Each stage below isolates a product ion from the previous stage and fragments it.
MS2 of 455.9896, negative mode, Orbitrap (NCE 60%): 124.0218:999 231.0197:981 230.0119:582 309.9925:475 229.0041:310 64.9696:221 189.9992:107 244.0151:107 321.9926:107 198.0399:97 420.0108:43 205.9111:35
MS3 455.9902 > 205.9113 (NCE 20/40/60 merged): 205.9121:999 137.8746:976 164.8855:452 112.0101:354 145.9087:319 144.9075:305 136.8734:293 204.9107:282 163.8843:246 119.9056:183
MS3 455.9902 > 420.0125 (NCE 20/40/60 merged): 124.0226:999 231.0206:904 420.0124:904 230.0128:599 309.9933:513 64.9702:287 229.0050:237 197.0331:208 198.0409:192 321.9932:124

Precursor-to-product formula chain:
C15H14ClF3N3O2S3- -(ClH)-> C15H13F3N3O2S3-
1. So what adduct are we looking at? [M+Cl]-
2. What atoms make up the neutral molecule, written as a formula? C15H14F3N3O2S3
3. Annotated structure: s1c(-c2cc(C(F)(F)F)[nH]n2)cc(S(=O)(=O)NCCc2cccs2)c1C
4. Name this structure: 2-METHYL-N-[2-(THIOPHEN-2-YL)ETHYL]-5-[5-(TRIFLUOROMETHYL)-1H-PYRAZOL-3-YL]THIOPHENE-3-SULFONAMIDE
